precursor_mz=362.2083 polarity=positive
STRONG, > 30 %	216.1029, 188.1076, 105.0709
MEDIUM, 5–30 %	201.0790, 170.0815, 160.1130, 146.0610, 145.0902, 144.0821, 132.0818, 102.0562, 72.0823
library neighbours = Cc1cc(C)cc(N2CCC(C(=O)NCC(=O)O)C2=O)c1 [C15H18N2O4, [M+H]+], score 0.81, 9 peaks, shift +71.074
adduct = [M+H]+
candidate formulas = C12H27N9O2S (+0.5 ppm), C19H27N3O4 (+2.4 ppm), C13H28N7O3P (+5.3 ppm), C10H26F3N9S (+7.3 ppm), C15H23N9O2 (+9.8 ppm); 36 CHNOPSFCl formulas within 10 ppm
formula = C19H27N3O4
precursor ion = C19H28N3O4+
groups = carboxylic acid, amide, lactam, tertiary amine, benzene ring
smiles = Cc1ccc(N2CCC(C(=O)N(CCN(C)C)CC(=O)O)C2=O)cc1C
instrument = Bruker timsTOF Pro 2
collision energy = 60 eV
ccs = 188.0
